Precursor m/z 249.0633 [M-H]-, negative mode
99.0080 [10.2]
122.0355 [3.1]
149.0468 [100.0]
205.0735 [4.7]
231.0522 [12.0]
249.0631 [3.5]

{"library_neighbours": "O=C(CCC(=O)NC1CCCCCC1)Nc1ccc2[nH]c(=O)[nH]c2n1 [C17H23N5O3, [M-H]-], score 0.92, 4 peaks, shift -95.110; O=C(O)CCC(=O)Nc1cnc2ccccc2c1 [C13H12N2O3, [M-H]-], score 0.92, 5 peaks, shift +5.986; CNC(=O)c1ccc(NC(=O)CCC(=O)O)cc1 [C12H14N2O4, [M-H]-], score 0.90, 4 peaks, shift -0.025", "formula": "C10H10N4O4", "neutral_losses": "H2O (water) to 231.0522; CO2 (carbon dioxide) to 205.0735", "smiles": "OC(=O)CCC(=O)Nc1ccc2[nH]c(=O)[nH]c2n1", "instrument": "Bruker timsTOF Pro 2", "collision_energy": "20 eV", "ccs": "153.1"}
